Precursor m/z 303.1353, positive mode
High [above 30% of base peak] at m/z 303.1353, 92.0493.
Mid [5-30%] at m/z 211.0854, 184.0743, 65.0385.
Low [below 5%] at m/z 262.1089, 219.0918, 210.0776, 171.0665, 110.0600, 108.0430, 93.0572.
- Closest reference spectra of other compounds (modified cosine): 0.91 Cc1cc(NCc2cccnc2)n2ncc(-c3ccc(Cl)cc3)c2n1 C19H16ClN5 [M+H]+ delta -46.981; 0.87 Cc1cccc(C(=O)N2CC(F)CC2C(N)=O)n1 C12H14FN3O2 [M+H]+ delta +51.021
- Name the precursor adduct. [M+H]+
- what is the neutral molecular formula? C17H14N6
- Which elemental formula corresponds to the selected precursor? C17H15N6+
- Deduced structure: c1ccc(-c2cc(NCc3cccnc3)n3ncnc3n2)cc1
- MS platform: Orbitrap ID-X, MSn scans merged into one pseudo-MS2
- Collision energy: stepped or merged NCE 20/40/45/60
